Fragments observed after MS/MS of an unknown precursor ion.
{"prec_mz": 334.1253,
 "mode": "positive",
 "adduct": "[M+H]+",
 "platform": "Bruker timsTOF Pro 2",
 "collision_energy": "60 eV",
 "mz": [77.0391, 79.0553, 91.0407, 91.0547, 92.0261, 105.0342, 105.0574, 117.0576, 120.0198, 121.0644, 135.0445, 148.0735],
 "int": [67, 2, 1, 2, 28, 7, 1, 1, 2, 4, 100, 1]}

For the [M+H]+ case the neutral comes to 334.1253 - 1.0073 = 333.1180 Da.
Elemental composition C18H17F2NO3 (+1.1 ppm, RDBE 10), picked from 63 formulas within 10 ppm.
Given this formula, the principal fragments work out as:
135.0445 C8H7O2+, loss of C10H11F2NO; methylenedioxybenzyl or methoxybenzoyl
92.0261 C6H4O+, loss of C12H14F2NO2
77.0391 C6H5+, loss of C12H13F2NO3; phenyl
Parts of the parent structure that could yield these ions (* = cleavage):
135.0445 *C(=O)c1ccccc1OC
92.0261 *Oc1ccccc1*
77.0391 *c1ccccc1*
Final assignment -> 5-(2,5-difluorophenyl)-1-(2-methoxybenzoyl)pyrrolidin-3-ol, C18H17F2NO3, COc1ccccc1C(=O)N1CC(O)CC1c1cc(F)ccc1F
